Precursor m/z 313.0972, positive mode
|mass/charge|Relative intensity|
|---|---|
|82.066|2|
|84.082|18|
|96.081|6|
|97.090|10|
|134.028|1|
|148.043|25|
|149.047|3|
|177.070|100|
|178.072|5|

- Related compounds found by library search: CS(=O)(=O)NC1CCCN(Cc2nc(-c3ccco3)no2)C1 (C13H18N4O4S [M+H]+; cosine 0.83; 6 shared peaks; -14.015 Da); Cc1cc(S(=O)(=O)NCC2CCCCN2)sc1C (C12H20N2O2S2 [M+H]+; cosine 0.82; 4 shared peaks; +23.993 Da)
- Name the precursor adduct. [M+H]+
- Give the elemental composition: C12H16N4O4S
- In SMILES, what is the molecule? NS(=O)(=O)C1CCN(Cc2nc(-c3ccco3)no2)CC1
- Which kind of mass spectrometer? Bruker timsTOF Pro 2
- Collision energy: 40 eV
- Collision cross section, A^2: 171.7
